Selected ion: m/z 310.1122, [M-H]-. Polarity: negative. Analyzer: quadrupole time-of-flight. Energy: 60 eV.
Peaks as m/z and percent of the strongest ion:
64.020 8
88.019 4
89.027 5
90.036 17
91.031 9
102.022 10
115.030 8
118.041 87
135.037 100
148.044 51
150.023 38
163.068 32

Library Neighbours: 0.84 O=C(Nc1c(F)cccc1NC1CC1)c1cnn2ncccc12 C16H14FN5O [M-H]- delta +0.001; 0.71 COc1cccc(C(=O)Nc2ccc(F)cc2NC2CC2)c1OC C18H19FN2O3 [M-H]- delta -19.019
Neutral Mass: 311.1182
Candidate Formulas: C15H21NO4S (+1.1 ppm), C16H14FN5O (+4.0 ppm), C16H22FNS2 (+5.5 ppm), C8H18FN7O3S (+6.1 ppm); 36 CHNOPSFCl formulas within 10 ppm
Formula: C16H14FN5O
Name: N-[2-(cyclopropylamino)-4-fluorophenyl]pyrazolo[1,5-b]pyridazine-3-carboxamide
Smiles: O=C(Nc1ccc(F)cc1NC1CC1)c1cnn2ncccc12
